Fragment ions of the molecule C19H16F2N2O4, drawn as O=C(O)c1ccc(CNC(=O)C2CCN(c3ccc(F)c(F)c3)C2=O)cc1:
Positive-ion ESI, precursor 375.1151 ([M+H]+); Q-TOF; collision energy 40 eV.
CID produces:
intense (30-100%): m/z 135.0446 [C8H7O2+],107.0495 [C7H7O+]
moderate (5-30%): m/z 196.0574 [C10H8F2NO+]
faint (0-5%): m/z 340.0796 [C19H12F2NO3+],168.0627 [C9H8F2N+],140.0315 [C7H4F2N+],105.0575 [C7H7N+],77.0383 [C6H5+]
